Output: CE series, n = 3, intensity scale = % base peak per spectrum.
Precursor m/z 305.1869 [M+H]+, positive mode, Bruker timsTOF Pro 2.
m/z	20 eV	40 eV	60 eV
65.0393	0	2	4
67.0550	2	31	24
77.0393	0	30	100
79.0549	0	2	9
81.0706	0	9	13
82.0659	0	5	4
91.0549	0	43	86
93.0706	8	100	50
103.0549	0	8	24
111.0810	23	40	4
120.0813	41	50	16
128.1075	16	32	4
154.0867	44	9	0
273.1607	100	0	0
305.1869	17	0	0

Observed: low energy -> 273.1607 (C16H21N2O2+) base peak; high energy -> 77.0393 (C6H5+) base peak.
Formula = C17H24N2O3
Smiles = C1CC2CC(CO)C1N2C(=O)NCC(OC)c1ccccc1
